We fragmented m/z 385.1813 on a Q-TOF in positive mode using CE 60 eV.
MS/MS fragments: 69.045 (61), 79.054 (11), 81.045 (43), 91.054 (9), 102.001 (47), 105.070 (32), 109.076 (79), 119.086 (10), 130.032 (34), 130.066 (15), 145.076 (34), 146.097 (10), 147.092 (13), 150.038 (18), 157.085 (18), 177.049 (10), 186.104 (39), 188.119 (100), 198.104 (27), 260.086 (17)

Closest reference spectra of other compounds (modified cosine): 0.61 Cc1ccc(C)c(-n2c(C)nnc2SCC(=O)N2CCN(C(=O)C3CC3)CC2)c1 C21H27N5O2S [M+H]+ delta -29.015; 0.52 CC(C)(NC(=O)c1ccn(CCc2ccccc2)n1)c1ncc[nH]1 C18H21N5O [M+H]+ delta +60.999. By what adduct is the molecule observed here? [M+H]+. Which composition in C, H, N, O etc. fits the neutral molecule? C19H24N6OS. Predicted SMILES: Cc1ccc(C)c(-n2c(C)nnc2SCC(=O)NCCCn2cccn2)c1. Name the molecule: 2-{[4-(2,5-dimethylphenyl)-5-methyl-4H-1,2,4-triazol-3-yl]sulfanyl}-N-[3-(1H-pyrazol-1-yl)propyl]acetamide.
